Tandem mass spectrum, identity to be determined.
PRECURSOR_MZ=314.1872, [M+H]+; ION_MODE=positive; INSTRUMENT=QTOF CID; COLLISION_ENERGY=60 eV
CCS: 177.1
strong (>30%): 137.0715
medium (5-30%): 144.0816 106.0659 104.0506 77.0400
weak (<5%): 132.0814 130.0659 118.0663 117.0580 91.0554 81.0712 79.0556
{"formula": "C18H23N3O2", "smiles": "Cc1nn(C)c(C)c1C(=O)OCC1CCN(c2ccccc2)C1", "name": "(1-phenylpyrrolidin-3-yl)methyl 1,3,5-trimethyl-1H-pyrazole-4-carboxylate"}
